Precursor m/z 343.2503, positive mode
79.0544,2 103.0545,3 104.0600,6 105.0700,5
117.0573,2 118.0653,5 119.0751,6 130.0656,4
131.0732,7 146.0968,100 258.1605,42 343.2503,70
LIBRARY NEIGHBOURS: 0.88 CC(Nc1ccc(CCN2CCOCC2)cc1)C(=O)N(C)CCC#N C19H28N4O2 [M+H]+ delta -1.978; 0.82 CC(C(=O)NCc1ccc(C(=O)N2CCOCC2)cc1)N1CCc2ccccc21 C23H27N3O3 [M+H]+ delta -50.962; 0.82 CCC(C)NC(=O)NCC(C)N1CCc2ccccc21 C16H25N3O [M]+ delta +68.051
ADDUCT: [M+H]+
FORMULA: C20H30N4O
PRECURSOR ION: C20H31N4O+
FRAGMENTS: 258.1605 C15H20N3O+, 146.0968 C10H12N+, 131.0732 C9H9N+, 119.0751 C8H9N+, 118.0653 C8H8N+
GROUPS: amide, tertiary amine, aniline nitrogen, nitrile, benzene ring, piperidine
SMILES: C1CCCN(CCc2ccc(NC(C)C(=O)N(C)CCC#N)cc2)C1
INSTRUMENT: Bruker timsTOF Pro 2
COLLISION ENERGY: 20/40/60 eV combined
CCS: 181.2
